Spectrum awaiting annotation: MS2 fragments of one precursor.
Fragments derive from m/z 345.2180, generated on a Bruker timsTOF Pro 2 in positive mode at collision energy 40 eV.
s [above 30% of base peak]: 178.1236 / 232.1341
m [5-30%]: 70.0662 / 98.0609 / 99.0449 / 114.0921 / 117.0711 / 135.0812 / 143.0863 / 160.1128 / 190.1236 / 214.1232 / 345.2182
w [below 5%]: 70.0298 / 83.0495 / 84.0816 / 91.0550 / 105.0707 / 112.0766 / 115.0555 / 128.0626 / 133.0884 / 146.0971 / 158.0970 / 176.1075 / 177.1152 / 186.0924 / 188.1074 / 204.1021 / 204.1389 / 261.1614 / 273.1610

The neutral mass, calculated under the [M+H]+ assumption, is 345.2180 - 1.0073 = 344.2107 Da.
Entry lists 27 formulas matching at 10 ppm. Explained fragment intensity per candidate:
C20H28N2O3 +2.1 ppm, 100%
C13H25FN8O2 +6.6 ppm, 96%
C16H24N8O +9.9 ppm, 95%
Result: C20H28N2O3 explains the most MS/MS signal at +2.1 ppm, RDBE 8.
The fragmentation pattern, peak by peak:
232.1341 C14H18NO2+, loss of C6H11NO
214.1232 C14H16NO+, loss of C6H13NO2
190.1236 C12H16NO+, loss of C8H13NO2
178.1236 C11H16NO+, loss of C9H13NO2
160.1128 C11H14N+, loss of C9H15NO3
135.0812 C9H11O+, loss of C11H18N2O2
114.0921 C6H12NO+, loss of C14H17NO2
99.0449 C5H7O2+, loss of C15H22N2O
98.0609 C5H8NO+, loss of C15H21NO2
Substructures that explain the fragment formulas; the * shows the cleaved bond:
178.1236 *N1CCOC(C)(c2ccccc2)C1
Annotation: CC1(c2ccccc2)CN(C(=O)C2CN(C3CCOCC3)C2)CCO1, C20H28N2O3
